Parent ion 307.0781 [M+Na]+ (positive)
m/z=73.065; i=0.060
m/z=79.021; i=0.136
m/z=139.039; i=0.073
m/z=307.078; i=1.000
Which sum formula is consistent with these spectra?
C12H11F3N4O
Rings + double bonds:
8
Substructures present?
amide, pyridine, pyrazole, trifluoromethyl
Structural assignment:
CC1CC1C(=O)Nc1n[nH]c2nc(C(F)(F)F)ccc12
Which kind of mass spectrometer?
Orbitrap ID-X
Collision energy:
NCE 20/30/60 merged
